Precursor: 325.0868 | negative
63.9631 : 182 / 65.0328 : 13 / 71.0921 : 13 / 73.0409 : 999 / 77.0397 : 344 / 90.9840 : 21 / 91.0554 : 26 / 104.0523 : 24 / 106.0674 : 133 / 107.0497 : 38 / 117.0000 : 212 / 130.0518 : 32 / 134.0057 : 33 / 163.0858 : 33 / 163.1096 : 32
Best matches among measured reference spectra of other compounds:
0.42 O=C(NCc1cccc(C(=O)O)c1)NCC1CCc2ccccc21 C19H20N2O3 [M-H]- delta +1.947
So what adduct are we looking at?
[M-H]-
Predicted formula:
C14H18N2O5S
Main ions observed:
117.0000 C4H5O2S-, 77.0397 C6H5-, 73.0409 C2H5N2O-
Which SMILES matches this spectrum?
c1cc(CNC(=O)N(C)C2CCS(=O)(=O)C2)cc(C(=O)O)c1
Instrument:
Bruker timsTOF Pro 2
Collision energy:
60 eV
Collision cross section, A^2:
177.0
